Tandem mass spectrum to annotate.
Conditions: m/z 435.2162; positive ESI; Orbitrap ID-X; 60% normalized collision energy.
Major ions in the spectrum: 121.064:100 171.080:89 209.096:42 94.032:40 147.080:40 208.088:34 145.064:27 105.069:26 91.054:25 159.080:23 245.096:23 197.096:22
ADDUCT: [M+H]+
FORMULA: C24H31FO6
SMILES: CC1(C)OC2CC3C4CC(F)C5=CC(=O)C=CC5(C)C4C(O)CC3(C)C2(C(=O)CO)O1
NAME: flunisolide
